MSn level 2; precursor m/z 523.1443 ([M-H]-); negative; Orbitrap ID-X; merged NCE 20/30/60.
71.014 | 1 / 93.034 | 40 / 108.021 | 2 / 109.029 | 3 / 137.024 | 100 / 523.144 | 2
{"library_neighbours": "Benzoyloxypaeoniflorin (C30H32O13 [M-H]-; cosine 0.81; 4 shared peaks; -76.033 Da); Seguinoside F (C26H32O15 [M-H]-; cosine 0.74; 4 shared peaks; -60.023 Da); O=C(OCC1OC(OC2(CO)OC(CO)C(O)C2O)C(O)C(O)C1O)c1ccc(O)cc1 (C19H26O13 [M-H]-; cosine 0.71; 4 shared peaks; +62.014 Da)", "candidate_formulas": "C24H28O13 (-2.7 ppm), C21H28F3N2O8P (-3.7 ppm), C28H35Cl2FS2 (-4.9 ppm), C28H26ClF5O2 (-4.9 ppm); 280 CHNOPSFCl formulas within 5 ppm", "formula": "C24H28O13", "class": "Carbohydrates and carbohydrate conjugates", "np_class": "Terpenoids > Meroterpenoids", "smiles": "O(CC1(O)COC(OC2C(Oc3ccc(O)cc3)OC(CO)C(O)C2O)C1O)C(=O)c1ccc(O)cc1", "reported_from": "Myrsine seguinii"}
